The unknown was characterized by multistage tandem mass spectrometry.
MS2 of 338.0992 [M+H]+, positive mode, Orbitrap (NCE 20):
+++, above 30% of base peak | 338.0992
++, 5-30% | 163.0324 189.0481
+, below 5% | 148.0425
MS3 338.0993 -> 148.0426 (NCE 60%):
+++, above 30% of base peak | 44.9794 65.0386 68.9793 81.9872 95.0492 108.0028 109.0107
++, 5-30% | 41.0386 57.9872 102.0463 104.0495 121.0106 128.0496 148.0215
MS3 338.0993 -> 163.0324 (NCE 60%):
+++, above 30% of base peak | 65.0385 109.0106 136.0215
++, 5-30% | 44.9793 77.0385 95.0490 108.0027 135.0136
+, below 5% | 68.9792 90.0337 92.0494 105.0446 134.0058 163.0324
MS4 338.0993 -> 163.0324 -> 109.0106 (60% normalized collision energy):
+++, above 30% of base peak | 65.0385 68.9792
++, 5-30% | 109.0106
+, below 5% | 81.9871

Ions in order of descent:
C15H20N3O2S2+ -(C10H10N2S)-> C5H10NO2S+
C15H20N3O2S2+ -(C7H13NO2S)-> C8H7N2S+ -(C2H2N2)-> C6H5S+
{"formula": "C15H19N3O2S2", "name": "N-{[1-(1,3-benzothiazol-2-yl)azetidin-3-yl]methyl}-N-methylcyclopropanesulfonamide", "smiles": "CN(CC1CN(c2nc3ccccc3s2)C1)S(=O)(=O)C1CC1"}
